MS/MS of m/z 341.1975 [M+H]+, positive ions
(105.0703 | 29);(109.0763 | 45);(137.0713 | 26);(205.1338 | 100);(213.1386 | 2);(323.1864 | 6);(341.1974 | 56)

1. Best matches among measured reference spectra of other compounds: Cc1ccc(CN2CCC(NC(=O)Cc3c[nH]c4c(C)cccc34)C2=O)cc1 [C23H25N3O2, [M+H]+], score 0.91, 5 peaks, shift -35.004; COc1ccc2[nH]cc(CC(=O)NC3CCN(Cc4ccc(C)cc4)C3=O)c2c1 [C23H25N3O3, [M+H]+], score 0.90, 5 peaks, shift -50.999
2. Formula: C19H24N4O2
3. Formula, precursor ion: C19H25N4O2+
4. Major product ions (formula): 323.1864 C19H23N4O+; 205.1338 C12H17N2O+; 137.0713 C7H9N2O+; 109.0763 C6H9N2+; 105.0703 C8H9+
5. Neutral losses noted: H2O (water) to 323.1864
6. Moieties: amide, lactam, benzene ring, pyrazole
7. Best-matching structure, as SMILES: Cc1ccc(CN2CCC(NC(=O)Cc3c(C)n[nH]c3C)C2=O)cc1
8. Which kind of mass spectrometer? Bruker timsTOF Pro 2
9. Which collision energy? 20 eV
10. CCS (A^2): 187.6
